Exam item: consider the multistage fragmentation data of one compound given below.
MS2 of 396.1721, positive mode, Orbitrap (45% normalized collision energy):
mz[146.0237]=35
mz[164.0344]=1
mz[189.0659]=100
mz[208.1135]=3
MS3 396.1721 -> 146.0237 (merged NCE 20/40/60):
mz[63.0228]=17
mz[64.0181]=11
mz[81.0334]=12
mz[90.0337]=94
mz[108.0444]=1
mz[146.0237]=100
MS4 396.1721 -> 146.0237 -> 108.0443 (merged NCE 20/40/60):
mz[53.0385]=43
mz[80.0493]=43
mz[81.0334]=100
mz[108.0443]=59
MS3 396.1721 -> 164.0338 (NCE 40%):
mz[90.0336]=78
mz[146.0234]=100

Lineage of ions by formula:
C22H23FN3O3+ -(C14H19FN2O)-> C8H4NO2+
- What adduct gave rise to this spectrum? [M+H]+
- Formula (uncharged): C22H22FN3O3
- Class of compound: Organooxygen compounds / Carbonyl compounds
- Name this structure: Ketanserin
- Putative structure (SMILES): O=C(c1ccc(F)cc1)C1CCN(CCn2c(=O)[nH]c3ccccc3c2=O)CC1
